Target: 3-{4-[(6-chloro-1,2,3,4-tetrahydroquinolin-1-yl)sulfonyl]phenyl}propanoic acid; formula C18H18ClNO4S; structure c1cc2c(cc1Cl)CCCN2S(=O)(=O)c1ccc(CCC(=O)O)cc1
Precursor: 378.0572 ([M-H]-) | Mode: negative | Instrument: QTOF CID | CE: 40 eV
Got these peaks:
strong (>30%): 167.0176 [C8H7O2S-]
medium (5-30%): 103.0557 [C8H7-] 104.0630 [C8H8-] 119.0502 [C8H7O-] 139.9940 148.0534 166.0430 [C9H9ClN-] 213.0232 [C9H9O4S-]
